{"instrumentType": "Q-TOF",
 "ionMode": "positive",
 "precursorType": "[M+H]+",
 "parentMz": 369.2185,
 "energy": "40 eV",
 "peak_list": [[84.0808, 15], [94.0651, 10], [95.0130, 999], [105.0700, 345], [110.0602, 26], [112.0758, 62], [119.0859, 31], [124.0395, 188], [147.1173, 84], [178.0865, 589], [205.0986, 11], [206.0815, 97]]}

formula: C22H28N2O3
smiles: Cc1cccc(C(C)(C)CNC(=O)C2CCN(C(=O)c3ccco3)CC2)c1
